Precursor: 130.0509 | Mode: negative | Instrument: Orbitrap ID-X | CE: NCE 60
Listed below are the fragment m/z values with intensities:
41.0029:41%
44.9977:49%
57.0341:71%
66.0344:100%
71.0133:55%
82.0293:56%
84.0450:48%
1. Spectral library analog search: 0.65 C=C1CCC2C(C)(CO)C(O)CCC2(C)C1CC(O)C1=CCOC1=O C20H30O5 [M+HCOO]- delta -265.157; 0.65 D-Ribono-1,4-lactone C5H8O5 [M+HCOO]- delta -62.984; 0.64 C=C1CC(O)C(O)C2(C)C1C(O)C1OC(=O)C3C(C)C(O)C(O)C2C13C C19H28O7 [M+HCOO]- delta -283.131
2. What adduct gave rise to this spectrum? [M-H]-
3. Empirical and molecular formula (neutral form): C5H9NO3
4. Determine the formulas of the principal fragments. 84.0450 C4H6NO-, 82.0293 C4H4NO-, 71.0133 C3H3O2-, 66.0344 C4H4N-, 57.0341 C3H5O-, 44.9977 CHO2-, 41.0029 C2HO-
5. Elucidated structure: O=C(O)C1CC(O)CN1
6. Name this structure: cis-4-Hydroxy-D-proline
7. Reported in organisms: Vicia faba, Caenorhabditis elegans, Homo sapiens
